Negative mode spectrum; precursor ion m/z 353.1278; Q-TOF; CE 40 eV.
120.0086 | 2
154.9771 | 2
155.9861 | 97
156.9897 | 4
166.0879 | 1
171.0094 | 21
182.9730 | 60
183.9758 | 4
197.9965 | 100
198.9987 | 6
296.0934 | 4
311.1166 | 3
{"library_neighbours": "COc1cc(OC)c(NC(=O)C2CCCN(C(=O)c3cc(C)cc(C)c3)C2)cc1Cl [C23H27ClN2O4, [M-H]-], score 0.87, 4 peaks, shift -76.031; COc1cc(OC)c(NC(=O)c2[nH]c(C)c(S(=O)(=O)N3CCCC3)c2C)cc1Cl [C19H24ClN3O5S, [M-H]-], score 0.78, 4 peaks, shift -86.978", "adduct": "[M-H]-", "candidate_formulas": "C17H23ClN2O4 (+1.2 ppm), C11H18N10O2S (+4.5 ppm), C14H23FO9 (+7.0 ppm); 73 CHNOPSFCl formulas within 10 ppm", "formula": "C17H23ClN2O4", "fragments": "311.1166 C15H20ClN2O3-, 197.9965 C8H5ClNO3-", "name": "N-(5-chloro-2,4-dimethoxyphenyl)-2-cyclopentyl-2-acetamidoacetamide", "smiles": "COc1cc(OC)c(NC(=O)C(NC(C)=O)C2CCCC2)cc1Cl"}
